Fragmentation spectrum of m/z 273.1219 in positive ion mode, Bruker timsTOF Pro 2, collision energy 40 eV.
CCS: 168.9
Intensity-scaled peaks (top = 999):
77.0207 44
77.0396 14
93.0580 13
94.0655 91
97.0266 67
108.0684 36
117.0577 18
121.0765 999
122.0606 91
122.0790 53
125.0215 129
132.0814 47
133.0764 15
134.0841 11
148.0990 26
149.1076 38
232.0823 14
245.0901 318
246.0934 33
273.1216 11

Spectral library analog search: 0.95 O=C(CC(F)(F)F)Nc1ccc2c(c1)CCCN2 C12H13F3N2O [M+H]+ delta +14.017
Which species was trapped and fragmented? [M+H]+
Chemical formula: C13H15F3N2O
Output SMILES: O=C(CCC(F)(F)F)Nc1ccc2c(c1)CCCN2
